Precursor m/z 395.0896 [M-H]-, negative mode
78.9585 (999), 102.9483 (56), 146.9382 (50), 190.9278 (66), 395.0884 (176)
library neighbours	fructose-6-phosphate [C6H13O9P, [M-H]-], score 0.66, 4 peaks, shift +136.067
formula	C18H21O8P
precursor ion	C18H20O8P-
fragments	78.9585 O3P-
diagnostic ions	78.9585 = metaphosphate
name	Fosbretabulin
smiles	COc1ccc(C=Cc2cc(OC)c(OC)c(OC)c2)cc1OP(=O)(O)O
instrument	Orbitrap ID-X
collision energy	merged NCE 15/20/30/60
